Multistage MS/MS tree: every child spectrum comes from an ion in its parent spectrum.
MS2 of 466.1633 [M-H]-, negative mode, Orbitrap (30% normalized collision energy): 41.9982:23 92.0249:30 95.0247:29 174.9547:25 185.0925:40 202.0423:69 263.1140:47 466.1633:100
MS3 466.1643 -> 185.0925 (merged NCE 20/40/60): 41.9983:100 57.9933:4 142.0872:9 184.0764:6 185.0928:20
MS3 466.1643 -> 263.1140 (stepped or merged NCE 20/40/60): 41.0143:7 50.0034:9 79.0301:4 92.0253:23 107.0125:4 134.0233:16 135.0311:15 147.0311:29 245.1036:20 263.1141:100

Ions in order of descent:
C24H25ClN5O3- -(C16H12ClN3)-> C8H13N2O3-
C24H25ClN5O3- -(C12H10ClN)-> C12H15N4O3-
FORMULA	C24H26ClN5O3
SMILES	O=C(CCCCCCNC(=O)c1cnc(N(c2ccccc2)c2ccccc2Cl)nc1)NO
NAME	Citarinostat
